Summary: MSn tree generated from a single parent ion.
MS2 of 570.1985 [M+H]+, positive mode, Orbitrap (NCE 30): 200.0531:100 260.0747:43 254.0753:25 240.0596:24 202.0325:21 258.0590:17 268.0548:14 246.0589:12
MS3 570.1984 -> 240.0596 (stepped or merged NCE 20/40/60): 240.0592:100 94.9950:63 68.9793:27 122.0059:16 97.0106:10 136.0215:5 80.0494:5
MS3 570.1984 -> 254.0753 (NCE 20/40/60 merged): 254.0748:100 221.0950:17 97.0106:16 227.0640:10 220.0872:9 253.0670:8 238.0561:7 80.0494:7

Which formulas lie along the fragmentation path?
C31H32N5O2S2+ -(C18H22N2O2S)-> C13H10N3S+
C31H32N5O2S2+ -(C17H20N2O2S)-> C14H12N3S+
Provide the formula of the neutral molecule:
C31H31N5O2S2
Identify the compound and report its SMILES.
COCCCc1sc(-c2ccccc2)nc1C(=O)Nc1ccccc1-c1nc2cc(CN3CCCC3)cnc2s1
